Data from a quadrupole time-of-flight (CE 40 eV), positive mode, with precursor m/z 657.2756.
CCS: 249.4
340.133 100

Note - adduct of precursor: [2M+Na]+. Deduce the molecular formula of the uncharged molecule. C18H20FNO3.
